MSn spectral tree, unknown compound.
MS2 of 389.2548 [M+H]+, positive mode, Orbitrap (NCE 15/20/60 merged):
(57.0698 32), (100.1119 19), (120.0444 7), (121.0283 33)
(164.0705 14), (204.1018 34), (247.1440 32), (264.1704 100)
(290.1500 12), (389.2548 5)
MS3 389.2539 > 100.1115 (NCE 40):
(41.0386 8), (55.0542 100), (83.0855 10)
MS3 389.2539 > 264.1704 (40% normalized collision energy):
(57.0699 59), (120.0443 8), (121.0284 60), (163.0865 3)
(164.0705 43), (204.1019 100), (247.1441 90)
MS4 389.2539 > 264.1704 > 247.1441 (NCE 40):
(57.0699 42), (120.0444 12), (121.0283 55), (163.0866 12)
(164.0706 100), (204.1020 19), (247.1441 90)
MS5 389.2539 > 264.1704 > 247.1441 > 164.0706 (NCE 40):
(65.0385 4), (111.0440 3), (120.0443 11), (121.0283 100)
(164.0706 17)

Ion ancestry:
C21H33N4O3+ -(C15H19N3O3)-> C6H14N+
C21H33N4O3+ -(C7H11NO)-> C14H22N3O2+ -(H3N)-> C14H19N2O2+
- What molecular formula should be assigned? C21H32N4O3
- Suggested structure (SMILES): CC(C)(C)C(=O)Nc1ccc(C(=O)NCCNC(=O)NC2CCCCC2)cc1
